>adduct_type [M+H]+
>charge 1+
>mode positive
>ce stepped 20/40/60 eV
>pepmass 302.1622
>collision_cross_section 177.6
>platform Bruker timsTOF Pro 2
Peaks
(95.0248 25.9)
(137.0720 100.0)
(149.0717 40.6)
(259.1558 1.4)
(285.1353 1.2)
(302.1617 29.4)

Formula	C15H19N5O2
Smiles	O=C(NCc1cc2n(n1)CCCO2)c1cnn(C2CCC2)c1
